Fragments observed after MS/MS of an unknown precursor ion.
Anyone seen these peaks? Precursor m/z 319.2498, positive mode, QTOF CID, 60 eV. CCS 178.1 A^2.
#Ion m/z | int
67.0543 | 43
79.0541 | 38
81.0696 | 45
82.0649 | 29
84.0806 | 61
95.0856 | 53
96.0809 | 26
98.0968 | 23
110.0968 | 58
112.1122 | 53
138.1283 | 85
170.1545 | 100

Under [M+H]+, neutral M equals 319.2498 - 1.0073 = 318.2425 Da.
Formula: C18H30N4O, +1.8 ppm, RDBE 6 (one of 8 candidates at 10 ppm).
Peak-by-peak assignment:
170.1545 C10H20NO+, loss of C8H11N3
138.1283 C9H16N+, loss of C9H15N3O
112.1122 C7H14N+, loss of C11H17N3O
110.0968 C7H12N+, loss of C11H19N3O
84.0806 C5H10N+, loss of C13H21N3O
Best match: 1-[(4,5-dicyclopropyl-4H-1,2,4-triazol-3-yl)methyl]-3-(2-methoxyethyl)azepane (C18H30N4O), SMILES COCCC1CCCCN(Cc2nnc(C3CC3)n2C2CC2)C1
